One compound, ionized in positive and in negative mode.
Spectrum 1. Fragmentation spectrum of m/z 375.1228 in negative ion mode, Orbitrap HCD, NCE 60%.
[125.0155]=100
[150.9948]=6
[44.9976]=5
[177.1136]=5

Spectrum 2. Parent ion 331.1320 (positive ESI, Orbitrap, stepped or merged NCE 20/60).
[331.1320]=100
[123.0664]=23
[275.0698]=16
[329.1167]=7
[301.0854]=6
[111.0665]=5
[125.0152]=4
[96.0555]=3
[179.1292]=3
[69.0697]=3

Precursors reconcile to 330.1246 from 375.1228 as [M+HCOO]-, 330.1247 from 331.1320 as [M+H]+.
Question: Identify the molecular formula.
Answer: C17H19ClN4O
Question: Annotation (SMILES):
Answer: C1CCCN(c2ncc(NC(=O)Cc3ccc(Cl)cc3)cn2)C1
Question: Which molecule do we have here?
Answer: 2-(4-CHLOROPHENYL)-N-[2-(PIPERIDIN-1-YL)PYRIMIDIN-5-YL]ACETAMIDE
